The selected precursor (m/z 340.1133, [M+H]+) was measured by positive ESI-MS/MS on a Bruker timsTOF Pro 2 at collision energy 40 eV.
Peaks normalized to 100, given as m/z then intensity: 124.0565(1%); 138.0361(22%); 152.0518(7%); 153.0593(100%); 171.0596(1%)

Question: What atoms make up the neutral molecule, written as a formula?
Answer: C15H18FN3O3S
Question: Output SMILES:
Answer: CC(C)Cn1cnc(S(=O)(=O)N2CCOc3cccc(F)c32)c1
